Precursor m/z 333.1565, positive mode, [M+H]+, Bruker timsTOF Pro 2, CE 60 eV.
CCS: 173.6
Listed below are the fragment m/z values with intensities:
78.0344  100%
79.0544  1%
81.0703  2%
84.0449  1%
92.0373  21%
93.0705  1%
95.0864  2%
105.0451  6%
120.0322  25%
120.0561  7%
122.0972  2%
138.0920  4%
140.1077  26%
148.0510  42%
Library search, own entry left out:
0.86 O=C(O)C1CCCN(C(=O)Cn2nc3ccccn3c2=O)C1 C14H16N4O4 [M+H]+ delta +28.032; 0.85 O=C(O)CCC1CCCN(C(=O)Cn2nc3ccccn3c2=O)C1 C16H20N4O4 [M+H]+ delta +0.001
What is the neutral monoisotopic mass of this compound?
332.1485
MolecularFormula:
C16H20N4O4
Q: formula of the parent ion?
C16H21N4O4+
Write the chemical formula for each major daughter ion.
148.0510 C7H6N3O+, 140.1077 C8H14NO+, 138.0920 C8H12NO+, 120.0561 C6H6N3+, 78.0344 C5H4N+
Connectivity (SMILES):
O=C(O)CCC1CCCCN1C(=O)Cn1nc2ccccn2c1=O
Which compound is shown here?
3-[1-(2-{3-oxo-2H,3H-[1,2,4]triazolo[4,3-a]pyridin-2-yl}acetyl)piperidin-2-yl]propanoic acid
